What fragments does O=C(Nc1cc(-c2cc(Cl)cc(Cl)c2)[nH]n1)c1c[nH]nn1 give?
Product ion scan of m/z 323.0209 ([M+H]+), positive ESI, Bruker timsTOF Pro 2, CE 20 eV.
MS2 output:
HIGH (above 30% of base peak): m/z 212.998, 237.994, 267.020, 295.016, 305.011, 323.021
MID (5-30%): m/z 96.019, 228.010, 240.010, 249.993, 268.015
Collision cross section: 177.6
